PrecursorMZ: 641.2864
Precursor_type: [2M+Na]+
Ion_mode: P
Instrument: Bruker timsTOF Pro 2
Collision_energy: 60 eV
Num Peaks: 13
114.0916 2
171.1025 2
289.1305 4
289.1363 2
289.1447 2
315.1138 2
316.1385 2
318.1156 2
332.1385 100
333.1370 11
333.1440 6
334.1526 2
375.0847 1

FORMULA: C15H20FN3O3
RDBE: 7
SMILES: NC(=O)NC(CC(=O)NCC1CCCO1)c1ccccc1F
